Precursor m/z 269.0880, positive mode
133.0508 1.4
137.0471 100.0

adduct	[M+H]+
neutral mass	268.0808
candidate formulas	C10H12N4O5 (-0.2 ppm), C10H20O4S2 (+1.6 ppm), C5H12F4N4O4 (+4.7 ppm); 16 CHNOPSFCl formulas within 5 ppm
formula	C10H12N4O5
rdbe	7
smiles	c1nn(C2OC(CO)C(O)C2O)c2ncnc(O)c12
instrument	Orbitrap ID-X
collision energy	20% (normalized)
